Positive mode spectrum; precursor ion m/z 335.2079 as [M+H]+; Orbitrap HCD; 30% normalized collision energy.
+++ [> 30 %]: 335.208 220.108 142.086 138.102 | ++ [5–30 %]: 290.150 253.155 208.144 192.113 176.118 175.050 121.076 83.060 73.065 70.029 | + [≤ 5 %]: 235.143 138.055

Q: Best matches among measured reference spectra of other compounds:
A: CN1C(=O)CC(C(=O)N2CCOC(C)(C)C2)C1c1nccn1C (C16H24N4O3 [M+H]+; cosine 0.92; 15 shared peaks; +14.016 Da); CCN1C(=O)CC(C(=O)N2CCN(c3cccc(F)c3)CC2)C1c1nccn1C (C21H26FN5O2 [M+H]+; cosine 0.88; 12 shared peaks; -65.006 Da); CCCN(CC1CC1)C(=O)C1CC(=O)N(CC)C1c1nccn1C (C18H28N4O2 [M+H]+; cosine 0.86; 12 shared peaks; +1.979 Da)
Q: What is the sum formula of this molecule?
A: C17H26N4O3
Q: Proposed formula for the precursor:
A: C17H27N4O3+
Q: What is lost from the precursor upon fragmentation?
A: C2H7N (dimethylamine or ethylamine) to 290.150
Q: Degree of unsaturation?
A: 7
Q: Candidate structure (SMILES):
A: CCN1C(=O)CC(C(=O)N2CCOC(C)(C)C2)C1c1nccn1C
